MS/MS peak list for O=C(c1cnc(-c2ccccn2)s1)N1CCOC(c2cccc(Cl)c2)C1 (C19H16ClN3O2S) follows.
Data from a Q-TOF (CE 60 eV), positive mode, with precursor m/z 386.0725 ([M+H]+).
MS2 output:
Mass	int [%]	annotation
161.0173	100	C8H5N2S+
105.0451	35
122.0061	17
163.0327	12	C8H7N2S+
189.0122	12	C9H5N2OS+
78.0341	11	C5H4N+
70.0292	5	C3H4NO+
134.0064	4
135.0136	4
125.0156	3	C7H6Cl+
119.0605	3
160.0345	3
